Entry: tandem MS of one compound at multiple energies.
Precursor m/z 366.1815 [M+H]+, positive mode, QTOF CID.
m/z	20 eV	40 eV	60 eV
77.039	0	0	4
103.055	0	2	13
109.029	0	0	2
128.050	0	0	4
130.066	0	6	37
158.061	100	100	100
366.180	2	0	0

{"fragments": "158.061 C10H8NO+; 130.066 C9H8N+", "formula": "C21H23N3O3", "smiles": "c1ccc2c(C(=O)N3CCC(NC(=O)c4ccoc4C)CC3)cn(C)c2c1"}
